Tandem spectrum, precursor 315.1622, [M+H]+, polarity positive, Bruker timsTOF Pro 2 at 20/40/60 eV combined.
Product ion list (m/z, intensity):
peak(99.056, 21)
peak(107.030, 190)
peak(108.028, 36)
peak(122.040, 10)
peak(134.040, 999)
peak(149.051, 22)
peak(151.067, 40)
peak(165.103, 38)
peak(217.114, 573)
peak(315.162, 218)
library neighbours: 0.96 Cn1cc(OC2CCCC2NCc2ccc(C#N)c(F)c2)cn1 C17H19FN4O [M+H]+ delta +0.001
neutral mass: 314.1543
formula: C17H19FN4O
rdbe: 10
smiles: Cn1cc(OC2CCCC2NCc2ccc(C#N)cc2F)cn1
